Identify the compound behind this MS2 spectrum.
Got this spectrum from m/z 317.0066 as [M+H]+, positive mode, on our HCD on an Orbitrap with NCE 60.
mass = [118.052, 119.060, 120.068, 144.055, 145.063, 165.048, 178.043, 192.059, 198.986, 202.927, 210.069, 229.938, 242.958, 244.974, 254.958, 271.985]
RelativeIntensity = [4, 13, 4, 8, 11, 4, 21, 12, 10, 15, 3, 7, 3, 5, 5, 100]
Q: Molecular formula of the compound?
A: C10H13BrN4OS
Q: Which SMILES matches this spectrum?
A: CSc1ncc(Br)c(N2CCCC2C(N)=O)n1
